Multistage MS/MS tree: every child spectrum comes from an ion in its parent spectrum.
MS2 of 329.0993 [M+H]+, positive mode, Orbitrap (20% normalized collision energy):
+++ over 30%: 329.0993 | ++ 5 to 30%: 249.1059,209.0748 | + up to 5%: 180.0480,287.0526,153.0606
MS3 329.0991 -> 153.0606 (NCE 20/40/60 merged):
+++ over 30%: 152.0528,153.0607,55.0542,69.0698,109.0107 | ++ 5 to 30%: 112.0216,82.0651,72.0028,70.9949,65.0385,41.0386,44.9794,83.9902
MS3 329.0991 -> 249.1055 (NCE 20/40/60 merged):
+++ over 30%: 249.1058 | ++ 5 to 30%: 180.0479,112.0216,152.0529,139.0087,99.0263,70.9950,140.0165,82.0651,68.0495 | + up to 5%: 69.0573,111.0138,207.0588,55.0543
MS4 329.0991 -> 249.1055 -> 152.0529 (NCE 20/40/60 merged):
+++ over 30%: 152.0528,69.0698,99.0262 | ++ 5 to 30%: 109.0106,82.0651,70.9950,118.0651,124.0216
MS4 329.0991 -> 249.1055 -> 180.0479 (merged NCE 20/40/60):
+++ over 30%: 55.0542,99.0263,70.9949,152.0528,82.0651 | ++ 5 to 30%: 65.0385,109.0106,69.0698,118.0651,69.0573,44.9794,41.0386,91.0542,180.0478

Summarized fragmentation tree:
C14H21N2O3S2+ -(C6H10NO3S)-> C8H11NS+
C14H21N2O3S2+ -(CH4O2S)-> C13H17N2OS+ -(C5H7NO)-> C8H10NS+
C14H21N2O3S2+ -(CH4O2S)-> C13H17N2OS+ -(C4H7N)-> C9H10NOS+
1. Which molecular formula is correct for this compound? C14H20N2O3S2
2. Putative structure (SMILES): Cc1nc(CC2CC2)sc1C(=O)N1CCC(S(C)(=O)=O)C1
